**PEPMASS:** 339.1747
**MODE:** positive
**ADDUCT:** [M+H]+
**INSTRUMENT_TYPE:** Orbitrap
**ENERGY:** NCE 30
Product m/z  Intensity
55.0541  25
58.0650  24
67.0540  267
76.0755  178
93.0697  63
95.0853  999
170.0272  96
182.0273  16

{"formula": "C17H26N2O3S", "groups": "alcohol, secondary amine, sulfonamide, benzene ring", "smiles": "c1ccc(CNC2CCC23CCC3)c(S(=O)(=O)N(C)CCO)c1"}
